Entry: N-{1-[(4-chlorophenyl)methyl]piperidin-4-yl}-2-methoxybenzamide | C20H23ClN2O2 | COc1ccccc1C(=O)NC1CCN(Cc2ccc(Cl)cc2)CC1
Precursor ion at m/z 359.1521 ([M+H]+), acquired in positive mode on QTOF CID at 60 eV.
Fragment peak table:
[125.0157,100] [135.0447,83] [77.0387,46] [89.0386,12] [92.0258,12] [98.9999,6] [79.0544,5] [120.0213,5] [105.0337,3]
